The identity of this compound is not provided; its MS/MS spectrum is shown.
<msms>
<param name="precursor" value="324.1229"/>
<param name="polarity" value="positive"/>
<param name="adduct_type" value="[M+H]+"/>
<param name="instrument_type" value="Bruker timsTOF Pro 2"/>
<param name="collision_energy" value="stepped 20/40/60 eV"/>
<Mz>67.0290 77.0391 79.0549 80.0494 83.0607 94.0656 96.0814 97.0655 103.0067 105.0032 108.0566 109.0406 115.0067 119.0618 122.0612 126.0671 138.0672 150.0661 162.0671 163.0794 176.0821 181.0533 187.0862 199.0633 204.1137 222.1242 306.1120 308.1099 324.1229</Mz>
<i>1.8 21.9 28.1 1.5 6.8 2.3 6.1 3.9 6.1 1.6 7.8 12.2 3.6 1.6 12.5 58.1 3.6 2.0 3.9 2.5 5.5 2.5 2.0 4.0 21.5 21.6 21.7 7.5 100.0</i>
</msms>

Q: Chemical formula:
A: C14H18ClN5O2
Q: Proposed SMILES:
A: Cc1cc(O)nc(NC2CC(Cn3cc(Cl)cn3)CC2O)n1
